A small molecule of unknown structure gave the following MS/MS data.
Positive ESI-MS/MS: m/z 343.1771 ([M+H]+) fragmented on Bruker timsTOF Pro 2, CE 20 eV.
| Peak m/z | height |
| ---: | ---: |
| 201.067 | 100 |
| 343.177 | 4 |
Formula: C18H22N4O3
Smiles: CCN1CCCN(C(=O)c2ccc3c(c2)[nH]c(=O)n3C2CC2)CC1=O
